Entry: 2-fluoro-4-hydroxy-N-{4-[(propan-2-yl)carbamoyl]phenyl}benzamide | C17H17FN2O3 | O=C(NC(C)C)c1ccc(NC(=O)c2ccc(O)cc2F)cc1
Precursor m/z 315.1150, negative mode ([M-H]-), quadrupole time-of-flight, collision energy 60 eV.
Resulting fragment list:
91.019 0.121 C6H3O- / 92.051 1.000 C6H6N- / 111.026 0.434 C6H4FO- / 117.045 0.052 C7H5N2- / 118.066 0.080 C8H8N- / 134.048 0.021 C7H6N2O- / 135.056 0.038 C7H7N2O- / 177.102 0.051 C10H13N2O- / 181.054 0.038 C12H7NO- / 209.048 0.049 C13H7NO2-
CCS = 184.0
